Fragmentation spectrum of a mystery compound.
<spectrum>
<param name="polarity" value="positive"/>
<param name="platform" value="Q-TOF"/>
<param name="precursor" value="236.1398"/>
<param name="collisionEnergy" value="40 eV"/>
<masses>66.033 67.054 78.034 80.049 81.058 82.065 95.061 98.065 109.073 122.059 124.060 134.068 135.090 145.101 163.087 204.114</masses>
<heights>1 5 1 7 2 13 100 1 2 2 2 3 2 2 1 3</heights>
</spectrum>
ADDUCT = [M+H-CH3OH]+
FORMULA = C13H21N3O3
NAME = 1-[(2S,4R)-4-methoxy-2-(methoxymethyl)pyrrolidin-1-yl]-2-(1-methyl-1H-pyrazol-5-yl)ethan-1-one
SMILES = COCC1CC(OC)CN1C(=O)Cc1ccnn1C
